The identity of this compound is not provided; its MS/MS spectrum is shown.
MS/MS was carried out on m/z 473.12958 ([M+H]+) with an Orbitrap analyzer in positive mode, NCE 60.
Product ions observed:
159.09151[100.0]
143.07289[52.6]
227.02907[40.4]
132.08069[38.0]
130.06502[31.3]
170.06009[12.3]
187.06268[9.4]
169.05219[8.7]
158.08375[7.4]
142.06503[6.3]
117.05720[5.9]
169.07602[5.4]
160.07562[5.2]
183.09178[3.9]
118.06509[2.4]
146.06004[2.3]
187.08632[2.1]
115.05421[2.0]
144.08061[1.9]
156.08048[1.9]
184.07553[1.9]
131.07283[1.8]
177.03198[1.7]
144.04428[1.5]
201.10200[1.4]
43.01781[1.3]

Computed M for [M+H]+: 473.12958 - 1.0073 = 472.1223
Accurate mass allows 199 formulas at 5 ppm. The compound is C22H18F6N2O3 (+0.3 ppm, 12 rings plus double bonds).
Product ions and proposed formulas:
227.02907 C9H5F6+, loss of C13H14N2O3
187.06268 C11H9NO2+, loss of C11H10F6NO
170.06009 C11H8NO+, loss of C11H11F6NO2
169.05219 C11H7NO+, loss of C11H12F6NO2
159.09151 C10H11N2+, loss of C12H8F6O3; tryptophan immonium
158.08375 C10H10N2+, loss of C12H9F6O3
143.07289 C10H9N+, loss of C12H10F6NO3
132.08069 C9H10N+, loss of C13H9F6NO3
130.06502 C9H8N+, loss of C13H11F6NO3; indolylmethyl (quinolinium)
Fragments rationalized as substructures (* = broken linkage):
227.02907 *Cc1cc(C(F)(F)F)cc(C(F)(F)F)c1
187.06268 *OC(=O)C(*)Cc1c[nH]c2ccccc12
170.06009 *C(=O)C(*)Cc1c[nH]c2ccccc12
169.05219 *C(=O)C(*)Cc1c[nH]c2ccccc12
The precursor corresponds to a C22H18F6N2O3 species with structure CC(=O)NC(Cc1c[nH]c2ccccc12)C(=O)OCc1cc(C(F)(F)F)cc(C(F)(F)F)c1.
